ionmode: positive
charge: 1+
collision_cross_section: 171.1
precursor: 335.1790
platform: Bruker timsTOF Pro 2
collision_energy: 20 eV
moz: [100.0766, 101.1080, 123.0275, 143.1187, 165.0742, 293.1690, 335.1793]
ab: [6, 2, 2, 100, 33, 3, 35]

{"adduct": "[M+H]+", "neutral_mass": "334.1715", "candidate_formulas": "C18H26N2O2S (+0.7 ppm), C26H22 (-1.3 ppm), C23H23FO (-4.7 ppm); 40 CHNOPSFCl formulas within 10 ppm", "formula": "C18H26N2O2S", "precursor_ion": "C18H27N2O2S+", "fragments": "165.0742 C10H13S+, 143.1187 C7H15N2O+, 100.0766 C5H10NO+", "smiles": "CC(=O)N1CCCN(C(=O)C(Sc2ccccc2)C(C)C)CC1"}
